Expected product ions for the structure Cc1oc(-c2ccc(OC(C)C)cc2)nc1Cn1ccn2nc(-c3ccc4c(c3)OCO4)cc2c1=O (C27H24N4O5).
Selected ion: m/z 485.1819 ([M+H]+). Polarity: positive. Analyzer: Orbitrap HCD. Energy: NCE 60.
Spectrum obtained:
above 30% of base peak at m/z 120.044; 188.071.
5-30% at m/z 230.118.
